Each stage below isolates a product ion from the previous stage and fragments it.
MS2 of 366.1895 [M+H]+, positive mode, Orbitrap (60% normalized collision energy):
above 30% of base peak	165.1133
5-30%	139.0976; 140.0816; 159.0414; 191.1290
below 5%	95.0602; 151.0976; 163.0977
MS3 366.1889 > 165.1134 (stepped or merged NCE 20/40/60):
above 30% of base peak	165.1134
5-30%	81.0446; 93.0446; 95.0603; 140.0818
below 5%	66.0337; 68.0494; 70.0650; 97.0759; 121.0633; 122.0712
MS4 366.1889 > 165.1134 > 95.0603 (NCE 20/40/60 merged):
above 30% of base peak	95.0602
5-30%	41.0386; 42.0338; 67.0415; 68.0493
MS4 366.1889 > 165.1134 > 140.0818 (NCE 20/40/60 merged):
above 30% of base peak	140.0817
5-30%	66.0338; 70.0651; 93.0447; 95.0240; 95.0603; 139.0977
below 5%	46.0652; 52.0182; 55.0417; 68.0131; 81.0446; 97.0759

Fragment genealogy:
C18H23F3N5+ -(C10H10F3N)-> C8H13N4+ -(C3H6N2)-> C5H7N2+
- What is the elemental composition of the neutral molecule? C18H22F3N5
- Structure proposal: CN(C)c1ccnc(N2CCN(Cc3ccccc3C(F)(F)F)CC2)n1
